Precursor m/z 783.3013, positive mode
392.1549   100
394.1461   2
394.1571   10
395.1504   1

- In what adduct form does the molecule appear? [2M+H]+
- Monoisotopic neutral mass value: 391.1467
- Chemical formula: C21H21N5OS
- Ion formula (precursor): C42H43N10O2S2+
- Product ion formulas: 392.1549 C21H22N5OS+
- Which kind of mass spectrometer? Bruker timsTOF Pro 2
- Collision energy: 20 eV
- CCS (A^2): 269.0
